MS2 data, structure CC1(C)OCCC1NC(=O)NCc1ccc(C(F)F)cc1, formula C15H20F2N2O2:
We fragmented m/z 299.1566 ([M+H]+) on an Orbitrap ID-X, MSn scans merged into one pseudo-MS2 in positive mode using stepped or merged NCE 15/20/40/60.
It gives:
m/z 116.107:1.00, 299.156:0.89, 141.051:0.27, 98.096:0.22, 201.083:0.21, 81.070:0.16, 91.054:0.13, 43.018:0.12, 99.080:0.08, 69.070:0.08, 79.054:0.08, 86.096:0.07, 42.034:0.06, 83.073:0.03, 41.038:0.03, 96.080:0.02
